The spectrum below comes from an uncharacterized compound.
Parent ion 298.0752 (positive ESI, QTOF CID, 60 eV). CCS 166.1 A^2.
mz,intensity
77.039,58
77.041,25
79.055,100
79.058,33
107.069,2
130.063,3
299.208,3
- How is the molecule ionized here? [M+H]+
- Which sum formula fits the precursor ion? C13H16NO5S+
- Fragment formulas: 79.055 C6H7+, 77.039 C6H5+
- Determine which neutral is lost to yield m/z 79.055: C7H9NO5S
- Signature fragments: 77.039 = phenyl
- What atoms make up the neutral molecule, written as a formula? C13H15NO5S
- Enter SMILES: O=C(O)c1ccc(S(=O)(=O)NC2CC3CCC2O3)cc1
